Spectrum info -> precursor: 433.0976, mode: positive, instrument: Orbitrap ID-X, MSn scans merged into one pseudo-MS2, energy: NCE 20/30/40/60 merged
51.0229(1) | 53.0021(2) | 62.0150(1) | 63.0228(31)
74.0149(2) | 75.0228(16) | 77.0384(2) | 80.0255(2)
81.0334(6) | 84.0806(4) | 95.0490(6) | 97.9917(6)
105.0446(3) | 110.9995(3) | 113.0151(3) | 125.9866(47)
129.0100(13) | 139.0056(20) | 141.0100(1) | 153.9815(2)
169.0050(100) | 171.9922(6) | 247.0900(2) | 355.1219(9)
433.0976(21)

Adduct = [M+H]+
Candidate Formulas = C19H14F6N2O3 (-1.2 ppm), C21H21ClN2O4S (-1.7 ppm), C14H23ClF5O5P (+2.6 ppm), C21H27Cl2FS2 (-2.8 ppm), C25H12F4N2O (+4.0 ppm); 150 CHNOPSFCl formulas within 5 ppm
Formula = C21H21ClN2O4S
Precursor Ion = C21H22ClN2O4S+
Diagnostic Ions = 77.0384 = phenyl
Smiles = COc1ccc(Cl)cc1C(=O)N(CC1CCCO1)c1nc2c(OC)cccc2s1
